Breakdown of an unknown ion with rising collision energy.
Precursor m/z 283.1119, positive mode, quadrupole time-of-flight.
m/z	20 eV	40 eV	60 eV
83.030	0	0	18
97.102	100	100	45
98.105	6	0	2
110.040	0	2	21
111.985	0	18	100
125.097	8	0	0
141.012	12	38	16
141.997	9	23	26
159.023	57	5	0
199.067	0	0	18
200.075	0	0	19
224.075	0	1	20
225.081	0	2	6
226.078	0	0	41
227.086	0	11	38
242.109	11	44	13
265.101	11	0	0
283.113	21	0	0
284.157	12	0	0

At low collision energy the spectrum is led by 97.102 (C7H13+); at high energy, 111.985 (C4H2NOS+) takes over.
- Which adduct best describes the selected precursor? [M+H]+
- Fragmentation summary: 265.101 C13H17N2O2S+, 242.109 C11H18N2O2S+, 227.086 C10H15N2O2S+, 226.078 C10H14N2O2S+, 141.997 C5H4NO2S+, 141.012 C5H5N2OS+, 111.985 C4H2NOS+, 97.102 C7H13+
- What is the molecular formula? C13H18N2O3S
- Which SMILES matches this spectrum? CC1CCCC(C(=O)NCc2nc(C(=O)O)cs2)C1
